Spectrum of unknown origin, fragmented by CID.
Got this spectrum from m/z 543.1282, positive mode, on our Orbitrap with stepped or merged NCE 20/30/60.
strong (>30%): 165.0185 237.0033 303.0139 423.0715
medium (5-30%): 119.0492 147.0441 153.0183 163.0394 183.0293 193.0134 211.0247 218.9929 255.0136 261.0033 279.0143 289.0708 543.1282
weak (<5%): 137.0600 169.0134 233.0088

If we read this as [M+H]+, the neutral should be 543.1282 - 1.0073 = 542.1209 Da.
Candidates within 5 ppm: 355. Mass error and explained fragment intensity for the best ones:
C20H20F2N6O10 0.0 ppm, 100%
C26H26F4O4S2 +0.1 ppm, 100%
C28H24F2O7S -0.3 ppm, 100%
C30H22O10 -0.7 ppm, 100%
Parsimony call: C30H22O10 (-0.7 ppm, RDBE 20) beats C20H20F2N6O10, which covers the fragments equally but needs more heteroatom kinds.
Annotated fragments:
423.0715 C22H15O9+, loss of C8H8O
303.0139 C14H7O8+, loss of C16H16O2
289.0708 C15H13O6+, loss of C15H10O4
165.0185 C8H5O4+, loss of C22H18O6
147.0441 C9H7O2+, loss of C21H16O8
Superclass/class: Phenylpropanoids and polyketides > Flavonoids > Biflavonoids and polyflavonoids
What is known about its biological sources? Toxicodendron succedaneum, Toxicodendron sylvestre
Record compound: Rhusflavone [C30H22O10] O=C1CC(c2ccc(O)cc2)Oc2cc(O)c(-c3c(O)cc(O)c4c3OC(c3ccc(O)cc3)CC4=O)c(O)c21
